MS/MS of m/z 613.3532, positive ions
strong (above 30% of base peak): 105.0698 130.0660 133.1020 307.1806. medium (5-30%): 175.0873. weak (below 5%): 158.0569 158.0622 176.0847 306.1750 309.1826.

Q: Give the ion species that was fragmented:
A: [2M+H]+
Q: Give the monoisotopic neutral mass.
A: 306.1732
Q: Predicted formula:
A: C20H22N2O
Q: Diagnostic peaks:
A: 130.0660 = indolylmethyl (quinolinium)
Q: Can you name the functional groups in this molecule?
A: amide, benzene ring, indole
Q: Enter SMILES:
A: CCC(NC(=O)Cc1c[nH]c2ccccc12)c1ccc(C)cc1
Q: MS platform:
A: Bruker timsTOF Pro 2
Q: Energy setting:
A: stepped 20/40/60 eV
Q: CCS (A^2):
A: 244.4
